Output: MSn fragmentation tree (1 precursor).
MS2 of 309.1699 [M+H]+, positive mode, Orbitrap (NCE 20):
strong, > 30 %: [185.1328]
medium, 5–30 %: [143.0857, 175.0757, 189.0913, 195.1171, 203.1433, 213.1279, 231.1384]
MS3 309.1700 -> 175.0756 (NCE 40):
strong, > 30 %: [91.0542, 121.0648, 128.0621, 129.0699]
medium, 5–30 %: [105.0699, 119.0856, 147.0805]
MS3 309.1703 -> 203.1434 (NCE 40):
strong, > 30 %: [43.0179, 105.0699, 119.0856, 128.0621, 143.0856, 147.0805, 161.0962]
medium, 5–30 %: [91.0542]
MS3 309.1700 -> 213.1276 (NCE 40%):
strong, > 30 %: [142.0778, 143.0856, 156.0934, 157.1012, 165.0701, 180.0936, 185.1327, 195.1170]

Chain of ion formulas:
C17H25O5+ -(C6H14O3)-> C11H11O2+
C17H25O5+ -(C3H6O4)-> C14H19O+
C17H25O5+ -(C2H8O4)-> C15H17O+
formula	C17H24O5
class	Lipids and lipid-like molecules > Prenol lipids > Terpene lactones
smiles	C=C1C(=O)OC2CC(C)=C(C(C)CCCOC(C)=O)C(O)C12
name	Inulicin
